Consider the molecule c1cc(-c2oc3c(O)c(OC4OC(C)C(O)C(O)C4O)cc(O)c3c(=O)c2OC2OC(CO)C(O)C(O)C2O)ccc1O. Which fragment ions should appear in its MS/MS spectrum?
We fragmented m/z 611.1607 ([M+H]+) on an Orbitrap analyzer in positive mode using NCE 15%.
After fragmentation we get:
{85.028, 3} "C4H5O2+" / {145.049, 2} "C6H9O4+" / {303.050, 100} "C15H11O7+" / {449.107, 37} "C21H21O11+"
